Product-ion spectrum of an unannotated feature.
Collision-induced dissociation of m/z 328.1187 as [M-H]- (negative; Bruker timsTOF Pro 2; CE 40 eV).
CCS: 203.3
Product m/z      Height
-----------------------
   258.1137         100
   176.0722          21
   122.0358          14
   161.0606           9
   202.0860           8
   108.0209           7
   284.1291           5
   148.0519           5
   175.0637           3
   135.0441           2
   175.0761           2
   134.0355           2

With [M-H]- as the ion type, we get M = 328.1187 + 1.0073 = 329.1260.
Taking C18H19NO5 from the 48 candidates at 10 ppm (-1.1 ppm error, RDBE 10).
Interpreting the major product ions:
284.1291 C17H18NO3-, loss of carbon dioxide (CO2)
258.1137 C15H16NO3-, loss of C3H2O2
202.0860 C12H12NO2-, loss of C6H6O3
176.0722 C10H10NO2-, loss of C8H8O3
161.0606 C10H9O2-, loss of C8H9NO3
122.0358 C7H6O2-, loss of C11H12NO3
108.0209 C6H4O2-, loss of C12H14NO3
Fragment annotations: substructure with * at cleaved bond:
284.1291 *c1occc1CN1CCCC1c1cccc2c1OCCO2
202.0860 *N1CCCC1c1cccc2c1OCCO2
176.0722 *C(=O)c1occc1CN1CCCC1*
161.0606 *CC(*)c1cccc2c1OCCO2
Identified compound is 3-{[2-(2,3-dihydro-1,4-benzodioxin-5-yl)pyrrolidin-1-yl]methyl}furan-2-carboxylic acid; C18H19NO5; O=C(O)c1occc1CN1CCCC1c1cccc2c1OCCO2
